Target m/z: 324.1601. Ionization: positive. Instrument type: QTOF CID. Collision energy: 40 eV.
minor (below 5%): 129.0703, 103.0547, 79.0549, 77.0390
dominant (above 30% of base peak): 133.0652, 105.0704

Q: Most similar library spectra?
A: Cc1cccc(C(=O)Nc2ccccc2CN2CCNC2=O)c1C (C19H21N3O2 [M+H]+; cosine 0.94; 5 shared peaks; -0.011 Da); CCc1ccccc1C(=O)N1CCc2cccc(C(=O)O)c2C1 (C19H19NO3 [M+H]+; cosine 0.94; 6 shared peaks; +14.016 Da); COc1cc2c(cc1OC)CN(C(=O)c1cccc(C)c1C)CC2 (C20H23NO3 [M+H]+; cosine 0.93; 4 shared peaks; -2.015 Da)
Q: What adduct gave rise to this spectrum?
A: [M+H]+
Q: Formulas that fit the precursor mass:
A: C20H21NO3 (+2.1 ppm), C14H23F2NO5 (-5.0 ppm), C17H25NO3S (-8.3 ppm); 33 CHNOPSFCl formulas within 10 ppm
Q: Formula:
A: C20H21NO3
Q: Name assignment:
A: rac-(3R,4R)-1-(2,3-dimethylbenzoyl)-4-phenylpyrrolidine-3-carboxylic acid
Q: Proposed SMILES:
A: Cc1cccc(C(=O)N2CC(C(=O)O)C(c3ccccc3)C2)c1C
